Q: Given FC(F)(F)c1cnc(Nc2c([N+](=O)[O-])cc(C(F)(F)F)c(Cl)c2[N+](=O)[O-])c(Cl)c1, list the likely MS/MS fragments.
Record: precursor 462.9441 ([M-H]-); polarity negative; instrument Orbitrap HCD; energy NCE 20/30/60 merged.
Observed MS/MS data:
strong (>30%): 45.9930 [NO2-] 397.9757 [C13H3ClF6N3O3-] 415.9419 [C13H2Cl2F6N3O2-] 462.9429 [C13H3Cl2F6N4O4-]
medium (5-30%): 334.9801 369.9491 386.9517
weak (<5%): 190.9280 330.9688 333.9735 337.9430 349.9669 351.9828 365.9377 377.9694
